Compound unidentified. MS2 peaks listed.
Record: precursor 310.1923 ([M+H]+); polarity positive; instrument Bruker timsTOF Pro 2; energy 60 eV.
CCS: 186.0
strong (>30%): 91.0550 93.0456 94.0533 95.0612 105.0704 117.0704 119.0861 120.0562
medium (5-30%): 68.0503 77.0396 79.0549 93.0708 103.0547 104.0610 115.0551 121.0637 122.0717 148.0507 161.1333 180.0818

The [M+H]+ assignment implies a neutral mass of 310.1923 - 1.0073 = 309.1850 Da.
Mass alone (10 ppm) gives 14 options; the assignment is C19H23N3O, error +2.9 ppm, RDBE 10.
Main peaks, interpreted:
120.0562 C6H6N3+, loss of C13H18O
119.0861 C9H11+, loss of C10H13N3O
117.0704 C9H9+, loss of C10H15N3O
105.0704 C8H9+, loss of C11H15N3O
103.0547 C8H7+, loss of C11H17N3O
95.0612 C5H7N2+, loss of C14H17NO
94.0533 C5H6N2+, loss of C14H18NO
93.0456 C5H5N2+, loss of C14H19NO
91.0550 C7H7+, loss of C12H17N3O; benzyl/tropylium
Candidate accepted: C1c2cncnc2CN1C(=O)C(C)c1cccc(CC(C)C)c1, C19H23N3O.
